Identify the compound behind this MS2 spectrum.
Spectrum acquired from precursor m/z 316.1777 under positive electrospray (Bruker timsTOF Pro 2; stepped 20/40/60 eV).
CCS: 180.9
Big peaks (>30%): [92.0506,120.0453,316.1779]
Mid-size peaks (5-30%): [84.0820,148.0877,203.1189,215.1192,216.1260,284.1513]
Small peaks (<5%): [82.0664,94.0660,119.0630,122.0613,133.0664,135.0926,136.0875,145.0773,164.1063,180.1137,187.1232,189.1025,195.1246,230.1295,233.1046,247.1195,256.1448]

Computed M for [M+H]+: 316.1777 - 1.0073 = 315.1704
Candidate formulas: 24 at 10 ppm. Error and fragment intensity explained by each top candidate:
C13H22FN5O3 -0.8 ppm, 87%
C14H26N3O3P -2.4 ppm, 88%
C16H21N5O2 +2.9 ppm, 100%
C11H22ClN9 +5.6 ppm, 85%
C13H25N5O2S -7.8 ppm, 73%
Fragments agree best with C16H21N5O2, which has 9 rings plus double bonds and a +2.9 ppm error.
Assigned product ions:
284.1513 C15H18N5O+, loss of methanol (CH4O)
203.1189 C12H15N2O+, loss of C4H7N3O
120.0453 C7H6NO+, loss of C9H16N4O
92.0506 C6H6N+, loss of C10H16N4O2
84.0820 C5H10N+, loss of C11H12N4O2; tetrahydropyridinium (piperidine type)
Possible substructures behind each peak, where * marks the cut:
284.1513 *Cc1n[nH]c(C2CCCCN2C(=O)c2ccc(C)nc2)n1
203.1189 *C1CCCCN1C(=O)c1ccc(C)nc1
120.0453 *C(=O)c1ccc(C)nc1
92.0506 *c1ccc(C)nc1
This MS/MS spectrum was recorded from COCc1n[nH]c(C2CCCCN2C(=O)c2ccc(C)nc2)n1, which has the formula C16H21N5O2.
Isomers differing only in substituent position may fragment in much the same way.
